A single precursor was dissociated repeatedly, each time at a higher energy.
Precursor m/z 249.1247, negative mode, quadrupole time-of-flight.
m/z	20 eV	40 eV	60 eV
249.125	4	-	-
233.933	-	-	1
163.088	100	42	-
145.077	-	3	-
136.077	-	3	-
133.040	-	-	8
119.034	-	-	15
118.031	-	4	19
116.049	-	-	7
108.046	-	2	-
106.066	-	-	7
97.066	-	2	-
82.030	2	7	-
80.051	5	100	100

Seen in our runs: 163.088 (C9H11N2O-) tops the low-energy scan, 80.051 (C5H6N-) tops the high-energy scan.
Precursor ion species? [M-H]-
Give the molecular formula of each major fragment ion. 163.088 C9H11N2O-, 118.031 C7H4NO-, 80.051 C5H6N-
Formula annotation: C13H18N2O3
Proper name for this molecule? 3-[N-cyclopropyl-1-(1-methyl-1H-pyrrol-2-yl)formamido]-2-methylpropanoic acid
Connectivity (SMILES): N(CC(C)C(=O)O)(C(=O)c1cccn1C)C1CC1
